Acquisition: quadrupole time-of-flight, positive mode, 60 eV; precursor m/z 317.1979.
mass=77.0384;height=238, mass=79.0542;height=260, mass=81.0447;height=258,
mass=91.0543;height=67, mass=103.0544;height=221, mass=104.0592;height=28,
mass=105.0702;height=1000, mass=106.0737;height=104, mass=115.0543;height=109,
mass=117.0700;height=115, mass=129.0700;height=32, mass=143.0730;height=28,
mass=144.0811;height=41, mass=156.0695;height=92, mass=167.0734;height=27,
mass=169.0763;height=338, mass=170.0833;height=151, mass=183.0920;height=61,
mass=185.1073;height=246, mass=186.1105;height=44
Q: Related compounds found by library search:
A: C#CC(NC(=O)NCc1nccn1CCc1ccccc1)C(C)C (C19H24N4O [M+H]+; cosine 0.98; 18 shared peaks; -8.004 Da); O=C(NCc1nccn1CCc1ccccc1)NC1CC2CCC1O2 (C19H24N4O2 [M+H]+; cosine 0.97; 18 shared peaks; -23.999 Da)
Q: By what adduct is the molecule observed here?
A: [M+H]+
Q: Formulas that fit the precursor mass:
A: C10H24N10S (0.0 ppm), C9H26ClFN8O (+1.3 ppm), C17H24N4O2 (+2.2 ppm), C16H28O6 (+6.4 ppm); 18 CHNOPSFCl formulas within 10 ppm
Q: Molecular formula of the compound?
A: C17H24N4O2
Q: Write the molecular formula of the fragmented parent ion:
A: C17H25N4O2+
Q: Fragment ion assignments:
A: 185.1073 C12H13N2+; 169.0763 C11H9N2+; 105.0702 C8H9+; 81.0447 C4H5N2+; 79.0542 C6H7+
Q: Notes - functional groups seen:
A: alcohol; urea; benzene ring; imidazole
Q: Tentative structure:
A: CC(C)(O)CNC(=O)NCc1nccn1CCc1ccccc1
